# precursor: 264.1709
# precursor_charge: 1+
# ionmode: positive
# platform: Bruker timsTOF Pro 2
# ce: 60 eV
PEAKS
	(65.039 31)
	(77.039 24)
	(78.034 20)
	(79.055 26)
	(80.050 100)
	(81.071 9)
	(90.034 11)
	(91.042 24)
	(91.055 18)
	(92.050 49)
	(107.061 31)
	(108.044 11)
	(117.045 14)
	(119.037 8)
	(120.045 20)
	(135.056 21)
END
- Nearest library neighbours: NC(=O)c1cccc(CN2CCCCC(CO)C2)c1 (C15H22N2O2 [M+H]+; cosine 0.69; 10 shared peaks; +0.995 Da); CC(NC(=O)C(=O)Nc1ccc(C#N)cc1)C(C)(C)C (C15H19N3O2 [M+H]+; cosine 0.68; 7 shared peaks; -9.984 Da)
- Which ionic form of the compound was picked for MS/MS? [M+H]+
- Write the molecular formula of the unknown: C14H21N3O2
- Parent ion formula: C14H22N3O2+
- For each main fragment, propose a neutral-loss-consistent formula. 135.056 C7H7N2O+, 107.061 C6H7N2+, 92.050 C6H6N+, 91.042 C6H5N+, 80.050 C5H6N+, 79.055 C6H7+, 77.039 C6H5+, 65.039 C5H5+
- Report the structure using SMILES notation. NCc1cc(C(=O)NC2CCCCC2CO)ccn1
